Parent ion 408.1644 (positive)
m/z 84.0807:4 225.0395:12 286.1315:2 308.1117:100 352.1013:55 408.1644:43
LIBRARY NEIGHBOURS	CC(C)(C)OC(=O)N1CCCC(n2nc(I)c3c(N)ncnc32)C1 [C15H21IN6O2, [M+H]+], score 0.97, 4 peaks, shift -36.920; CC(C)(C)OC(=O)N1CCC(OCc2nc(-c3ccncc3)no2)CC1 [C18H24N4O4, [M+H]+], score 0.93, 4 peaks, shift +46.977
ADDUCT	[M+Na]+
NEUTRAL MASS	385.1750
FORMULA	C19H23N5O4
PRECURSOR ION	C19H23N5NaO4+
FRAGMENTS	352.1013 C15H15N5NaO4+; 308.1117 C14H15N5NaO2+; 225.0395 C11H5N4O2+; 84.0807 C5H10N+
NEUTRAL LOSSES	C4H8 (butene) to 352.1013, C5H8O2 (a Boc group, as isobutene + CO2) to 308.1117
SMILES	CC(C)(C)OC(=O)NC1(c2noc(-c3cccc4[nH]c(=O)[nH]c34)n2)CCCC1
INSTRUMENT	Bruker timsTOF Pro 2
COLLISION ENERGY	20 eV
CCS	193.3
